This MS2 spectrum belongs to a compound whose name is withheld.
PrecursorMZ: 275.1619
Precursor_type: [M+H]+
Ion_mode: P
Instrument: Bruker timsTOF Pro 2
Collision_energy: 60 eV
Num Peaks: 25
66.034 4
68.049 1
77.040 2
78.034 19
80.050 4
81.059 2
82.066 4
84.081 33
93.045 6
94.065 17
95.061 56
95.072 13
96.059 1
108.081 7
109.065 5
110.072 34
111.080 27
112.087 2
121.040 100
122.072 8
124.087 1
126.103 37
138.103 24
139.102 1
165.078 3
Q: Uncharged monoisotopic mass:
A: 274.1542
Q: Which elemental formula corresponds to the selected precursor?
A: C13H19N6O+
Q: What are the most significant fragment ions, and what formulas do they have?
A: 138.103 C7H12N3+; 126.103 C6H12N3+; 121.040 C6H5N2O+; 110.072 C5H8N3+; 95.061 C5H7N2+
Q: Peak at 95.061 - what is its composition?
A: C5H7N2+
Q: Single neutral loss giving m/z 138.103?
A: C6H7N3O
Q: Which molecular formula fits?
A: C13H18N6O
Q: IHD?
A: 8
Q: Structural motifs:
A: urea, pyridine
Q: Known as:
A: 3-{[4-methyl-5-(propan-2-yl)-4H-1,2,4-triazol-3-yl]methyl}-1-(pyridin-4-yl)urea
Q: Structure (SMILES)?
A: CC(C)c1nnc(CNC(=O)Nc2ccncc2)n1C
